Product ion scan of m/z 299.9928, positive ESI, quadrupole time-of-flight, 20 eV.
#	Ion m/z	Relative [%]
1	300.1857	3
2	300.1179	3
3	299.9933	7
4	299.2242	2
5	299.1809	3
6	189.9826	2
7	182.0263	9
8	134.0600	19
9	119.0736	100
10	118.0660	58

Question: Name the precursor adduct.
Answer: [M+H]+
Question: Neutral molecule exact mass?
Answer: 298.9841
Question: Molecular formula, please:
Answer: C12H10ClNO2S2
Question: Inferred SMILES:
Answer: O=S(=O)(c1ccc(Cl)s1)N1CCc2ccccc21
